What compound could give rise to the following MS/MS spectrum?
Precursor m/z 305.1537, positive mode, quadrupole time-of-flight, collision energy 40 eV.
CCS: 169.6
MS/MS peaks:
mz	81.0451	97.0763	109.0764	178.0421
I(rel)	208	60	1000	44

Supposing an [M+H]+ ion, M works out to 305.1537 - 1.0073 = 304.1464 Da.
Elemental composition C16H21ClN4 (+3.1 ppm, RDBE 8), picked from 29 formulas within 10 ppm.
Fragment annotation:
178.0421 C10H9ClN+, loss of C6H13N3
109.0764 C6H9N2+, loss of C10H13ClN2
97.0763 C5H9N2+, loss of C11H13ClN2
81.0451 C4H5N2+, loss of C12H17ClN2
Substructures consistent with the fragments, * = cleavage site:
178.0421 *C1CCN(c2cccc(Cl)c2)C1
109.0764 *Cc1nccn1CC
97.0763 *c1nccn1CC
These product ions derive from CCn1ccnc1CNC1CCN(c2cccc(Cl)c2)C1, molecular formula C16H21ClN4.
